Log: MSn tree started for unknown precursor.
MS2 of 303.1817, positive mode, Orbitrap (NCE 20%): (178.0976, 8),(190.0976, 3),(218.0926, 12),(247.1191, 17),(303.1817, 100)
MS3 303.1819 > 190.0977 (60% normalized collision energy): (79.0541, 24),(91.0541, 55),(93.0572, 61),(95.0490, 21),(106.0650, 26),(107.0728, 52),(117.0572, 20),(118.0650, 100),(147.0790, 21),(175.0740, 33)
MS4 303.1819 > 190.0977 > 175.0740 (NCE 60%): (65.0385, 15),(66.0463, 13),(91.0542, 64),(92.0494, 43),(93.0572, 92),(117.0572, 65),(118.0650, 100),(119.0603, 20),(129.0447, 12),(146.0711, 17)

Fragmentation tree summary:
C16H23N4O2+ -(C6H11NO)-> C10H12N3O+ -(CH3)-> C9H9N3O+
Adduct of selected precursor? [M+H]+
Molecular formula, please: C16H22N4O2
Which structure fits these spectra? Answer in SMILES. Cc1cc(C)c2c(OCC(=O)N3CCC3(C)C)nn(C)c2n1
